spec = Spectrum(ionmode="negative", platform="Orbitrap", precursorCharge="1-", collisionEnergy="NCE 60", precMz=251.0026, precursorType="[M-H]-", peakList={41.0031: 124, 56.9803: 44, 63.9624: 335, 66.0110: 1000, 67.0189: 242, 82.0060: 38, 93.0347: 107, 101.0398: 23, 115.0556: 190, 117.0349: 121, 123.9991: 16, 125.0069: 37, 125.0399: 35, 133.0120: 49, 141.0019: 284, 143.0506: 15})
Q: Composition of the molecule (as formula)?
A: C11H8O5S
Q: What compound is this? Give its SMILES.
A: O=C(O)c1ccoc1S(=O)(=O)c1ccccc1
